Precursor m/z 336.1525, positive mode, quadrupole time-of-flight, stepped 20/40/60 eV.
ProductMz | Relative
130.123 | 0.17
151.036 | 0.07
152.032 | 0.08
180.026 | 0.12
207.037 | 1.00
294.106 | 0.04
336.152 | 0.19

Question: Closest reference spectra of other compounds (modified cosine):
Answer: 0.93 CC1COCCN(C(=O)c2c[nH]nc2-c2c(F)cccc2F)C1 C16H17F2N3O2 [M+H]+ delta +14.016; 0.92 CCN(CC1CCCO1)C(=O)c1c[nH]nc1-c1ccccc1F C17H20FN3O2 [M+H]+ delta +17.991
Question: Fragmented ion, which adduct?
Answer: [M+H]+
Question: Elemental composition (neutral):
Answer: C17H19F2N3O2
Question: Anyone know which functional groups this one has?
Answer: amide; benzene ring; pyrrolidine; pyrazole; aryl fluoride
Question: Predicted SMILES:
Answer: CC(C)OC1CCN(C(=O)c2c[nH]nc2-c2c(F)cccc2F)C1
Question: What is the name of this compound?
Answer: 3-(2,6-difluorophenyl)-4-[(3R)-3-(propan-2-yloxy)pyrrolidine-1-carbonyl]-1H-pyrazole
